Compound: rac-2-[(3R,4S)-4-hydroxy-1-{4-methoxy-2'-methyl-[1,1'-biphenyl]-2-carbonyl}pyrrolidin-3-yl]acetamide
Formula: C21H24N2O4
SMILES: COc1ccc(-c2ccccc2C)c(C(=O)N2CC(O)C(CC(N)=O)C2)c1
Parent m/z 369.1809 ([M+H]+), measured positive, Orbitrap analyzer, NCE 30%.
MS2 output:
S 30-100%: 225.0909 [C15H13O2+]
M 5-30%: 197.0959 [C14H13O+] 127.0862 [C6H11N2O+]
W 0-5%: 68.0492 [C4H6N+]
